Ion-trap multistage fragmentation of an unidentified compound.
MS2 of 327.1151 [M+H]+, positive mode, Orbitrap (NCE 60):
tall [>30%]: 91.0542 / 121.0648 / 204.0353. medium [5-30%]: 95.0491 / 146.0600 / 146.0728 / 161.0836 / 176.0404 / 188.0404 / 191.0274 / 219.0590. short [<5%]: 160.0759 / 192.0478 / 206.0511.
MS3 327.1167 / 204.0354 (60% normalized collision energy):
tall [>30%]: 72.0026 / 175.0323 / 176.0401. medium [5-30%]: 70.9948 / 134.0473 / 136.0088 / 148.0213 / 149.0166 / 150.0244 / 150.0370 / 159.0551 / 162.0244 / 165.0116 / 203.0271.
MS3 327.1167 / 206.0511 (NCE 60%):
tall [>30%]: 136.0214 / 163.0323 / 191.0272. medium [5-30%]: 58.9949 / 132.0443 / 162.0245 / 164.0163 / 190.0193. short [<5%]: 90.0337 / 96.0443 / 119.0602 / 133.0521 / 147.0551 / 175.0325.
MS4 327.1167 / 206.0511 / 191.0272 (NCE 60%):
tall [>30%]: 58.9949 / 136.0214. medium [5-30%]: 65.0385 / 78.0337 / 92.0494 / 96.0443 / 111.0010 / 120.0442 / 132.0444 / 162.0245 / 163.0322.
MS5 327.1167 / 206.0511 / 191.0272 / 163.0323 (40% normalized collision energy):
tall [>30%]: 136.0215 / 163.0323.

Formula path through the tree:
C18H19N2O2S+, minus C8H11O gives C10H8N2OS+
C18H19N2O2S+, minus C8H9O gives C10H10N2OS+, minus CH3 gives C9H7N2OS+, minus CO gives C8H7N2S+
What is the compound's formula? C18H18N2O2S
Molecular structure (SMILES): COc1ccc(Nc2nc(Cc3cccc(OC)c3)cs2)cc1
